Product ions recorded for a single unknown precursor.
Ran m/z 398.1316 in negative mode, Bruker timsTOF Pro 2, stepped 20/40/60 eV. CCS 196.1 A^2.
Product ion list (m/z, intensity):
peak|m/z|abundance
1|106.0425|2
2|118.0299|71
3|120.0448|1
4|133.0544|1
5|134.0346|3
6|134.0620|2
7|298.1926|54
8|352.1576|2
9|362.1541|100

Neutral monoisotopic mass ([M+Cl]-): 398.1316 - 34.9694 = 363.1622 Da
67 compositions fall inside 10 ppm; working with C18H25N3O3S (+1.5 ppm; RDBE 8).
Can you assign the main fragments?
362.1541 C18H24N3O3S-, loss of hydrogen chloride (ClH)
118.0299 C7H4NO-, loss of C11H21ClN2O2S
Bond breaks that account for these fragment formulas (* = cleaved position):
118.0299 *c1noc2ccccc12
With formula C18H25N3O3S, the structure that explains the spectrum is O=S(=O)(Cc1noc2ccccc12)NC1CCN(CC2CCCC2)C1.
